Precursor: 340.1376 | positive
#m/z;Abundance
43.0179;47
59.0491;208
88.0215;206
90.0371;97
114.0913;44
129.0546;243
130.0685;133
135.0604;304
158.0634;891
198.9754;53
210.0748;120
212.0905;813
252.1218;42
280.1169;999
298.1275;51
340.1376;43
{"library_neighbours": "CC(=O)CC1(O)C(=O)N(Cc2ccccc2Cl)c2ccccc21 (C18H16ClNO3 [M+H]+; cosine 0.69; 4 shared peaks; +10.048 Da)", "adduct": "[M+H]+", "formula": "C17H22FNO3S", "smiles": "CC(=O)OC(C)(C)C(=O)N1CCSC(c2ccccc2F)CC1", "instrument": "Orbitrap ID-X", "collision_energy": "NCE 15"}
